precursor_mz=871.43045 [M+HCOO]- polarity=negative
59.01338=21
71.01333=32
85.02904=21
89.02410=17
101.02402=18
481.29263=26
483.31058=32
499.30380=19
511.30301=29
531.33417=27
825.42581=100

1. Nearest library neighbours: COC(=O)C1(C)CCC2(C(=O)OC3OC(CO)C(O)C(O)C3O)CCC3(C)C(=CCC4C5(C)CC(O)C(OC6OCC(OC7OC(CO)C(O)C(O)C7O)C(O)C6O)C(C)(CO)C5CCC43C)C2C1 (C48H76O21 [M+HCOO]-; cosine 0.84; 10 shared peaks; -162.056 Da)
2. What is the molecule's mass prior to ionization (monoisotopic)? 826.4351
3. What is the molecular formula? C42H66O16
4. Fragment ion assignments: 825.42581 C42H65O16-, 483.31058 C30H43O5-, 85.02904 C4H5O2-, 71.01333 C3H3O2-, 59.01338 C2H3O2-
5. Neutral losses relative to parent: CH2O2 (formic acid from the adduct) to 825.42581
6. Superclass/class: Lipids and lipid-like molecules > Prenol lipids > Triterpenoids
7. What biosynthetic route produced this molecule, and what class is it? Terpenoids > Triterpenoids > Oleanane triterpenoids
8. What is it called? Esculentoside A
9. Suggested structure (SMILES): C12CCC3(C)C(CC=C4C5CC(C)(C(=O)OC)CCC5(C(=O)O)CCC43C)C1(C)CC(O)C(OC1OCC(OC3OC(CO)C(O)C(O)C3O)C(O)C1O)C2(C)CO
10. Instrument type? Orbitrap ID-X
11. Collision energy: merged NCE 15/20/60
